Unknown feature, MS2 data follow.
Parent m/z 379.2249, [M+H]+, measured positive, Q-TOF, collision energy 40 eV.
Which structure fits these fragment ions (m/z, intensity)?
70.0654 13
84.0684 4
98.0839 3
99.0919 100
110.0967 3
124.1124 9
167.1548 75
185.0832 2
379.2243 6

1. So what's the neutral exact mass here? 378.2168
2. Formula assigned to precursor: C21H27N6O+
3. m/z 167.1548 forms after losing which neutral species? C11H8N4O
4. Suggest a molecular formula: C21H26N6O
5. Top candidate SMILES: N#Cc1cnn(-c2ccccc2)c1NC(=O)CN1CCN(C2CCCC2)CC1
